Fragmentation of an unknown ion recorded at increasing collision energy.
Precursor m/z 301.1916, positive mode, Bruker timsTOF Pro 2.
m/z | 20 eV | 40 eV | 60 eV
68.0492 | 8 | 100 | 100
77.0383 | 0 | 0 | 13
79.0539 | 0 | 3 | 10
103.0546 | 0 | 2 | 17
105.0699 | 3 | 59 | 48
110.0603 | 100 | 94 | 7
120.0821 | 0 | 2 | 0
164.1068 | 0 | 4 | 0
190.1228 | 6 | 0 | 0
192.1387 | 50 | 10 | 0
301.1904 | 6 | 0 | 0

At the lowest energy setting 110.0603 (C6H8NO+) is the base peak; at the highest, 68.0492 (C4H6N+) is.
Question: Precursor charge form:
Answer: [M+H]+
Question: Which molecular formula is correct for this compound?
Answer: C18H24N2O2
Question: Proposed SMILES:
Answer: Cc1noc(C)c1CN(CCc1ccccc1)C1CCOC1
